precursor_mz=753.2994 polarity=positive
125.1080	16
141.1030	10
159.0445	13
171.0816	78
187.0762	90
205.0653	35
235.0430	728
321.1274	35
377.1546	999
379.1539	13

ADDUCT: [2M+H]+
NEUTRAL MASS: 376.1457
FORMULA: C19H24N2O4S
PRECURSOR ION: C38H49N4O8S2+
SMILES: C(=O)(CC)N1CCC(NS(=O)(=O)c2ccc(OCC)c3ccccc23)C1
INSTRUMENT: Bruker timsTOF Pro 2
COLLISION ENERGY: 40 eV
CCS: 273.0
